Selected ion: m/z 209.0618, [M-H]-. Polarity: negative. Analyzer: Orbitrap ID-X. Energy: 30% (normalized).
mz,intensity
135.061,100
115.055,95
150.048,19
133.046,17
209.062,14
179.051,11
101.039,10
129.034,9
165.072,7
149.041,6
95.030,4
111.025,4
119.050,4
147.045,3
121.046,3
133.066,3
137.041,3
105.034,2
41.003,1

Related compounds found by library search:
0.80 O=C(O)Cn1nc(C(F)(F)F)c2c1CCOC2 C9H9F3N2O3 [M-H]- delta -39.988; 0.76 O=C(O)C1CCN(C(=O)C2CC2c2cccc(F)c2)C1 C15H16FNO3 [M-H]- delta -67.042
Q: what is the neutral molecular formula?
C11H11FO3
Top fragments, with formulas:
179.051 C10H8FO2-; 165.072 C10H10FO-; 150.048 C9H7FO-; 135.061 C9H8F-; 133.046 C9H6F-; 129.034 C9H5O-; 115.055 C9H7-; 101.039 C8H5-
Annotation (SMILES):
COc1cc(C2CC2C(=O)O)ccc1F
